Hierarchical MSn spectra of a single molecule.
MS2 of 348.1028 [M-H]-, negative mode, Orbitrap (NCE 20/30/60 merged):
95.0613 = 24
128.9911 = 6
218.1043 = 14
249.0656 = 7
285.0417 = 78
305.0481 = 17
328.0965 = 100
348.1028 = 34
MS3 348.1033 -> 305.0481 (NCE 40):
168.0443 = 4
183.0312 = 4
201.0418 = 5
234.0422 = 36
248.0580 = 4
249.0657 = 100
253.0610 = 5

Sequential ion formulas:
C16H16ClFN5O- -(C3H7)-> C13H9ClFN5O-
Formula	C16H17ClFN5O
Smiles	CC(C)C(Nc1nc2c(cnn2C)c(=O)[nH]1)c1ccc(Cl)cc1F
